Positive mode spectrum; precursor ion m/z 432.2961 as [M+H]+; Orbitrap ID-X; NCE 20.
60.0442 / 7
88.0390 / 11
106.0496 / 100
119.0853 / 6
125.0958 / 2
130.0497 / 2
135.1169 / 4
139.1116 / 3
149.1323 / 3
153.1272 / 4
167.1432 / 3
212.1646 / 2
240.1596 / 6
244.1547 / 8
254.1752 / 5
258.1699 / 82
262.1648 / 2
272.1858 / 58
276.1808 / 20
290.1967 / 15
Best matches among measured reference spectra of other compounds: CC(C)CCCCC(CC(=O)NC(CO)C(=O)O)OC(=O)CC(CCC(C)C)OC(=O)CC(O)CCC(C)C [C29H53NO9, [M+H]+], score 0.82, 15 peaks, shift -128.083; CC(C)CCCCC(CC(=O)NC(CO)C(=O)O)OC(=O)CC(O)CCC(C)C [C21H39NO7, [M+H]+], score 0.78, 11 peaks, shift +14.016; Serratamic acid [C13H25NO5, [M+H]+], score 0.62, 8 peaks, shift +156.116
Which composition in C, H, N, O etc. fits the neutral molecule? C22H41NO7
Structural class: Amino acids, peptides, and analogues
Suggested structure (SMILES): CCC(C)CCC(O)CC(=O)OC(CCCCC(C)C)CC(=O)NC(CO)C(=O)O
